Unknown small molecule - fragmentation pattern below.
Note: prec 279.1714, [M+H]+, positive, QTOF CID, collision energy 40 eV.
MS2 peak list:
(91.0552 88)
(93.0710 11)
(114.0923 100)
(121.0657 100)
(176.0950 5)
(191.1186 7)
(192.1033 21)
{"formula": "C15H22N2O3", "smiles": "COc1ccccc1CC(=O)NCCNC(=O)C(C)C"}
